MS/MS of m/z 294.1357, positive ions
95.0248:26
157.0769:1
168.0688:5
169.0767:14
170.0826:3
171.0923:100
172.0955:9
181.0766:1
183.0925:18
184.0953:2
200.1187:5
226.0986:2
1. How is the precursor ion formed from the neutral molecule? [M+H]+
2. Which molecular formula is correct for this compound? C16H15N5O
3. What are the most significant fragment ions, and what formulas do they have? 200.1187 C12H14N3+; 183.0925 C12H11N2+; 171.0923 C11H11N2+; 169.0767 C11H9N2+; 168.0688 C11H8N2+; 95.0248 C4H3N2O+
4. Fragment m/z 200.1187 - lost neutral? C4H2N2O
5. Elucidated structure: O=C(c1cn[nH]c1)N1CCC(c2ccc3cccnc3n2)C1
6. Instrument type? Bruker timsTOF Pro 2
7. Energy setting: 40 eV
8. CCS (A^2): 166.6
